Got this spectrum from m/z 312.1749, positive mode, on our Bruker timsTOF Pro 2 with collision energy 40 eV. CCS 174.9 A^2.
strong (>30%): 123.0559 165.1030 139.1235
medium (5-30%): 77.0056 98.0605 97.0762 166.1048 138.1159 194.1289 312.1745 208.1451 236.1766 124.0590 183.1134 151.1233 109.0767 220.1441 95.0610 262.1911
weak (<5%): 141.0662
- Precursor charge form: [M+H]+
- Determine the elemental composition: C15H25N3O2S
- Resolved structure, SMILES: CCCn1nc(C)c(C(=O)N2CCS(=O)C(C)(C)C2)c1C
